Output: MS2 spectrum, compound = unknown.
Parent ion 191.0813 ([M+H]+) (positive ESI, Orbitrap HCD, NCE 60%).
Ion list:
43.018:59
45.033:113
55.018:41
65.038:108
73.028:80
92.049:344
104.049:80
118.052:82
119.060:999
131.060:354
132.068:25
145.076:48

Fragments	131.060 C8H7N2+; 119.060 C7H7N2+; 118.052 C7H6N2+; 73.028 C3H5O2+; 45.033 C2H5O+
Neutral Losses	C2H4O2 (acetic acid) to 131.060
Formula	C10H10N2O2
Rdbe	7
Smiles	n1cn(CCC(=O)O)c2ccccc12
